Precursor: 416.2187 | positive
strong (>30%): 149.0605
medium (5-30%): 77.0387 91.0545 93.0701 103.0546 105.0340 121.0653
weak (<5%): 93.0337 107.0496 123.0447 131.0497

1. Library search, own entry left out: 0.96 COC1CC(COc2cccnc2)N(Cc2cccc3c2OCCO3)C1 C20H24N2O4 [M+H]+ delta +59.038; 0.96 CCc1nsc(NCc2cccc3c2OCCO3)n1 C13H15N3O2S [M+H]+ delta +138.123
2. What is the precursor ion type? [M+H]+
3. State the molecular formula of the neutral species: C22H29N3O5
4. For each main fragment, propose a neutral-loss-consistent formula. 149.0605 C9H9O2+, 105.0340 C7H5O+, 103.0546 C8H7+, 91.0545 C7H7+, 77.0387 C6H5+
5. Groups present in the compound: tertiary amine; benzene ring; piperidine
6. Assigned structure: CCOC1(c2nc(C3CCCO3)no2)CCN(Cc2cccc3c2OCCO3)CC1
7. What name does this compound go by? 1-[(2,3-dihydro-1,4-benzodioxin-5-yl)methyl]-4-ethoxy-4-{3-[(2R)-oxolan-2-yl]-1,2,4-oxadiazol-5-yl}piperidine
8. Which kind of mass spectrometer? Bruker timsTOF Pro 2
9. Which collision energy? 60 eV
10. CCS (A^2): 206.0
